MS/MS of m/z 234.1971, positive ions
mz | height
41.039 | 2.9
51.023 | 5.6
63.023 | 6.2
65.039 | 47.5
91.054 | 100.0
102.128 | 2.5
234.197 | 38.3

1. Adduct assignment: [M+H]+
2. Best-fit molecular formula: C14H23N3
3. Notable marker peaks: 91.054 = benzyl/tropylium
4. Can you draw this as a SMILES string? c1ccccc1CN=C(N)NCCCCCC
5. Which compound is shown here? 1-Benzyl-3-hexylguanidine
6. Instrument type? Orbitrap ID-X, MSn scans merged into one pseudo-MS2
7. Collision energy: NCE 20/40/45/60 merged
